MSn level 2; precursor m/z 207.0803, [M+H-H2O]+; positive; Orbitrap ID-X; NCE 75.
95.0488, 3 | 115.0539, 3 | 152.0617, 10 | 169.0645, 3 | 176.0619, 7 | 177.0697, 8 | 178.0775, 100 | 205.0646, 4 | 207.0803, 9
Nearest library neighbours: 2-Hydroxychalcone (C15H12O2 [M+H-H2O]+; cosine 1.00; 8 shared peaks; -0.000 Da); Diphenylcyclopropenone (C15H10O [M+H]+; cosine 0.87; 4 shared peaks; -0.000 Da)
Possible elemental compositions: C15H12O2 (-0.6 ppm), C7H14ClFN4O (-1.9 ppm), C10H13ClN4 (+3.2 ppm), C8H12N6S (-3.7 ppm), C10H15F3S (-4.8 ppm); 9 CHNOPSFCl formulas within 5 ppm
Formula: C15H12O2
Which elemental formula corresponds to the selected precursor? C15H11O+
To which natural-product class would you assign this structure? Shikimates and Phenylpropanoids > Flavonoids
Structure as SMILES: O=C(C=Cc1ccccc1)c1ccccc1O
So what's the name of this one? 2'-Hydroxychalcone
From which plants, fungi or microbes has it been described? Cryptocarya concinna
